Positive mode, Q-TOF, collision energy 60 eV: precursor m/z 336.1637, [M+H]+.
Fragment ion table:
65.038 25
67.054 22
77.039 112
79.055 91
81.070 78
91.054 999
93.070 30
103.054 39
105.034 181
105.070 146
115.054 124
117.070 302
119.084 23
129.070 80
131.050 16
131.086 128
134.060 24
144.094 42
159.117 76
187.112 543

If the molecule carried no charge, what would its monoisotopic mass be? 335.1555. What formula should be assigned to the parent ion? C18H26NO3S+. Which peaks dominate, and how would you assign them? 187.112 C13H15O+; 131.086 C10H11+; 117.070 C9H9+; 115.054 C9H7+; 105.070 C8H9+; 105.034 C7H5O+; 91.054 C7H7+; 77.039 C6H5+. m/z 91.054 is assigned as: C7H7+. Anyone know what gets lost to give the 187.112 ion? C5H11NO2S. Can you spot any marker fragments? 105.034 = benzoyl; 91.054 = benzyl/tropylium; 77.039 = phenyl. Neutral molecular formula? C18H25NO3S. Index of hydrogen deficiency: 7. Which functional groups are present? amide; benzene ring; pyrrolidine. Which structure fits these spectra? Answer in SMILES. c1cc(C(=O)N2CCC(S(C)(=O)=O)C2)ccc1C1CCCCC1.
